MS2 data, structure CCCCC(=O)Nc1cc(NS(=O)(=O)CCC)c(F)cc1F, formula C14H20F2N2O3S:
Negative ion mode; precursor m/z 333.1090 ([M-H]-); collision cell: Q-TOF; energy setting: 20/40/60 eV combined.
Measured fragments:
> 333.109;100 [C14H19F2N2O3S-]
> 149.016;14 [C7H2FN2O-]
> 227.100;12 [C11H13F2N2O-]
> 122.029;12 [C3H8NO2S-]
> 142.011;11
> 226.093;11
> 199.082;9
> 206.087;7
> 143.042;6 [C6H5F2N2-]
> 207.093;4
> 101.014;4
> 179.075;4
> 74.003;4
> 186.080;3 [C11H10N2O-]
CCS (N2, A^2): 174.7
